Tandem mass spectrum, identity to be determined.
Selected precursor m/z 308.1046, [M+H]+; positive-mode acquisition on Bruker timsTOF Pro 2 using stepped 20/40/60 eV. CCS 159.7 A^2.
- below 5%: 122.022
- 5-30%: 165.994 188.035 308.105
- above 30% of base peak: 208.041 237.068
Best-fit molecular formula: C12H16F3N3OS
Deduced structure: CC(N)C(=O)N1CCCC(c2nc(C(F)(F)F)cs2)C1
